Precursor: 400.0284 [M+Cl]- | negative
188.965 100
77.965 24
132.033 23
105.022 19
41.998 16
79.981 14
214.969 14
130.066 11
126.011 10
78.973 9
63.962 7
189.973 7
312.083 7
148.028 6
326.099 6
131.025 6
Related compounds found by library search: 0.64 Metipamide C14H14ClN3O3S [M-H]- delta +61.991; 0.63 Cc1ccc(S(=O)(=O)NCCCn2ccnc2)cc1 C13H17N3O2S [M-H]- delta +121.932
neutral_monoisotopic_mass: 365.0601
What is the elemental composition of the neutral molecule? C16H16ClN3O3S
Major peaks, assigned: 214.969 C7H4ClN2O2S-, 130.066 C9H8N-, 79.981 H2NO2S-, 77.965 NO2S-, 41.998 CNO-
Which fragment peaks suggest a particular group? 41.998 = cyanate
Index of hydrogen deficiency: 10
Q: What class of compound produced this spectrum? Benzenoids > Benzene and substituted derivatives > Benzenesulfonamides
Propose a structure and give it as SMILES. CC1Cc2ccccc2N1NC(=O)c1ccc(Cl)c(S(N)(=O)=O)c1
Compound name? Indapamide
Instrument: Orbitrap ID-X
Collision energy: NCE 60
